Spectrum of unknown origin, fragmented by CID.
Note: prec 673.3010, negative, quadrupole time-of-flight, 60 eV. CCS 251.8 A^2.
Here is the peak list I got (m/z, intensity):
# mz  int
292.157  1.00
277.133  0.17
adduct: [2M-H]-
formula: C18H19N5O2
smiles: Cc1nn(C)c2nc(C=Cc3ccnn3CC3CC3)cc(C(=O)O)c12
